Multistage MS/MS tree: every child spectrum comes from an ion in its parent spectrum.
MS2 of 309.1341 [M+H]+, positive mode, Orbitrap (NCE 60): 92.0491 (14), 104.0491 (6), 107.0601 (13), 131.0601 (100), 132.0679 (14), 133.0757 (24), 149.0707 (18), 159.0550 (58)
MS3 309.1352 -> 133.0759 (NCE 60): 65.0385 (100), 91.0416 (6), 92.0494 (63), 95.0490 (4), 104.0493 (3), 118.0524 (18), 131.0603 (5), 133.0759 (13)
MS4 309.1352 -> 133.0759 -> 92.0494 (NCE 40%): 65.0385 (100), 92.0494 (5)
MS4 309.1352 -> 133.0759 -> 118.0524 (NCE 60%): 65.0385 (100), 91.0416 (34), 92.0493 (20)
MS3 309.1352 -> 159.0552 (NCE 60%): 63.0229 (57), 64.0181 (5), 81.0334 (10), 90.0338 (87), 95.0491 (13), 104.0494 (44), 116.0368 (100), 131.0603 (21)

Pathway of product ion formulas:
C17H17N4O2+ -(C9H8N2O2)-> C8H9N2+ -(C2H3N)-> C6H6N+
C17H17N4O2+ -(C9H8N2O2)-> C8H9N2+ -(CH3)-> C7H6N2+
C17H17N4O2+ -(C8H10N2O)-> C9H7N2O+
Q: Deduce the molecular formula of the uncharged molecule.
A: C17H16N4O2
Q: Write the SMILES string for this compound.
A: CC(=O)Nc1ccc(NC(=O)c2cccc3ncn(C)c23)cc1
